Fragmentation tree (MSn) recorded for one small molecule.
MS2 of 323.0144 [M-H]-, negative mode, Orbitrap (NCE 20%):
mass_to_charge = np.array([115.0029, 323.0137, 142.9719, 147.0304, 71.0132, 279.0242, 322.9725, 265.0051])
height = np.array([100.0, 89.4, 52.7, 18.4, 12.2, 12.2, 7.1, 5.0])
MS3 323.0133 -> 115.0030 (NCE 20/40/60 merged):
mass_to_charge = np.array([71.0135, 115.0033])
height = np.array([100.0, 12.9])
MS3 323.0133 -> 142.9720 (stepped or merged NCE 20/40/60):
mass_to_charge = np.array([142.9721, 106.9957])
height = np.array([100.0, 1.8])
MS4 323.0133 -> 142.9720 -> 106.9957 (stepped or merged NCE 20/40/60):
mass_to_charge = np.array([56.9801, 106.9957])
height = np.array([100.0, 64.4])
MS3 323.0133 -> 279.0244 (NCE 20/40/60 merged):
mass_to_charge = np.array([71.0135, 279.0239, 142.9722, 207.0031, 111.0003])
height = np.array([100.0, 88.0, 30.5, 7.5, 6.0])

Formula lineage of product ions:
C15H12ClO4S- -(C9H8O4)-> C6H4ClS- -(ClH)-> C6H3S-
C15H12ClO4S- -(CO2)-> C14H12ClO2S-
1. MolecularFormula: C15H13ClO4S
2. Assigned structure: O=C1OC2C3CC(C2Sc2ccc(Cl)cc2)C(C(=O)O)C13
